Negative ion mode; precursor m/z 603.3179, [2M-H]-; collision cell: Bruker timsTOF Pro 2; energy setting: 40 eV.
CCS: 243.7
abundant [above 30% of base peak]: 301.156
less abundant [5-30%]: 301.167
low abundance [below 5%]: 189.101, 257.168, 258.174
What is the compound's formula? C17H22N2O3. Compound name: rac-(1R,5R,6S)-6-[6-(propan-2-yl)pyridine-2-amido]bicyclo[3.2.0]heptane-3-carboxylic acid. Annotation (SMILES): CC(C)c1cccc(C(=O)NC2CC3CC(C(=O)O)CC32)n1.
